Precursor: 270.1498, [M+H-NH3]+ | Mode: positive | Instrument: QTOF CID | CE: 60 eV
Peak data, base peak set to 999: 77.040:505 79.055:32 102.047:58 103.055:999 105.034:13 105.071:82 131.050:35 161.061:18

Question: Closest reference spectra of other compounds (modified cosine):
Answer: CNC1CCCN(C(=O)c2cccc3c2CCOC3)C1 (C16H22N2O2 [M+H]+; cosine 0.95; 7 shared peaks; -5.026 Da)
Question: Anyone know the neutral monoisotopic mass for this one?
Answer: 286.1681
Question: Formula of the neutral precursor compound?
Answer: C17H22N2O2
Question: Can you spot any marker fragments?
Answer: 77.040 = phenyl
Question: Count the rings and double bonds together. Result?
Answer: 8
Question: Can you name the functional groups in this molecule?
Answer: amide, primary amine, benzene ring
Question: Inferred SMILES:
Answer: NC1CC(NC(=O)c2cccc3c2CCOC3)C12CCC2
